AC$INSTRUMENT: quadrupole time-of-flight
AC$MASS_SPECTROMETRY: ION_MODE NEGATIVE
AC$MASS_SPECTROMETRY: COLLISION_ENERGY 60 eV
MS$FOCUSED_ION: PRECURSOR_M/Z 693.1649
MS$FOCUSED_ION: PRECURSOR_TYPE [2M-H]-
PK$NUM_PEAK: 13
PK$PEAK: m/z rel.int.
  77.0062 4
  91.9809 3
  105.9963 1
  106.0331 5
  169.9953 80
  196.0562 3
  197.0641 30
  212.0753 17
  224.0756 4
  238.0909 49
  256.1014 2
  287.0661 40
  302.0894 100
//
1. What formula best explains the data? C14H21NO5S2
2. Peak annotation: 302.0894 C13H20NO3S2-; 238.0909 C12H16NO2S-; 224.0756 C11H14NO2S-; 212.0753 C10H14NO2S-; 197.0641 C10H13O2S-; 169.9953 C3H8NO3S2-; 106.0331 C3H8NOS-; 77.0062 C2H5OS-
3. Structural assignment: Cc1cc(C)c(S(=O)(=O)NCCS(C)=O)c(C)c1CC(=O)O
